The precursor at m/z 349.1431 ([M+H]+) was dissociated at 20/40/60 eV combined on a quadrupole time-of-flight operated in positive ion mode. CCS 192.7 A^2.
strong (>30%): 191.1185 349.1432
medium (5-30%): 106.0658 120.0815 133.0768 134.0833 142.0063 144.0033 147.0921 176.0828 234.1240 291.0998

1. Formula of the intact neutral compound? C17H21ClN4O2
2. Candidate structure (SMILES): CC1CN(c2ccc(CNC(=O)c3cc(Cl)cn3C)cn2)CCO1
